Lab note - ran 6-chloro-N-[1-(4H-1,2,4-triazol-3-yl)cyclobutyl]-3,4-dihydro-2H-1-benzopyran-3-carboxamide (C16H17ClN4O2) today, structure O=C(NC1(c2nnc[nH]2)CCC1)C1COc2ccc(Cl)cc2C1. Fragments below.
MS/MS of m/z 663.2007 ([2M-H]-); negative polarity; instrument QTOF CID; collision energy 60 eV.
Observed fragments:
109.052	85	C4H5N4-
120.056	34	C6H6N3-
137.083	100	C6H9N4-
163.063	23	C7H7N4O-
167.027	43	C9H8ClO-
210.033	60	C10H9ClNO2-
Ion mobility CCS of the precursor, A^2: 252.3
